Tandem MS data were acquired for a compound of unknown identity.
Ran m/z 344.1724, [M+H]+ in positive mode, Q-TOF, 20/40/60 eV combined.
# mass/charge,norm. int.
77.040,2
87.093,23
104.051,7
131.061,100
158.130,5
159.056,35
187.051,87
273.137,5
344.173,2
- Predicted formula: C17H21N5O3
- Key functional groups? amide; urea; benzene ring; piperazine
- SMILES: CCNC(=O)N1CCN(C(=O)Cn2c(=O)cnc3ccccc32)CC1
